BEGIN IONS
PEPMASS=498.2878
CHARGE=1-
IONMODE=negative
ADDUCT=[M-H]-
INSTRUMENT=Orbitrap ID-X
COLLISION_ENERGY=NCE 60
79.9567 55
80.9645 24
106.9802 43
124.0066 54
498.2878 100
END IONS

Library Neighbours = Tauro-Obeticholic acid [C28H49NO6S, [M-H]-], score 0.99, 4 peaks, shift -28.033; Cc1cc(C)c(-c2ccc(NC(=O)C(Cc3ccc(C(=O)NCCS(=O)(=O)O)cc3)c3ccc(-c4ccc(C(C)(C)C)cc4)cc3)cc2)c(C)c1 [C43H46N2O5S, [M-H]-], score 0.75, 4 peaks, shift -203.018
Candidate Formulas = C27H41ClF3N3 (+1.9 ppm), C22H41N7O4S (+2.0 ppm), C26H45NO6S (-3.4 ppm), C24H48Cl2FN3S (+4.2 ppm), C25H43FN3O4P (-4.9 ppm); 52 CHNOPSFCl formulas within 5 ppm
Formula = C26H45NO6S
Fragments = 124.0066 C2H6NO3S-, 106.9802 C2H3O3S-, 79.9567 O3S-
Class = Bile acids, alcohols and derivatives
Smiles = C1CC(O)CC2CC(O)C3C(CCC4(C)C(C(C)CCC(=O)NCCS(=O)(=O)O)CCC34)C12C
Reported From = Homo sapiens
